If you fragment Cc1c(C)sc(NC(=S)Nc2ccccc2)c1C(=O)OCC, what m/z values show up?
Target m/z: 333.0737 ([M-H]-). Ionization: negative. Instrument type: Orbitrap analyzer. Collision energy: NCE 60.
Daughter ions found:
M/Z | 118.0292 | 124.0219 | 125.0059 | 152.0166
Rel. Int. | 6.7 | 11.7 | 7.8 | 100.0
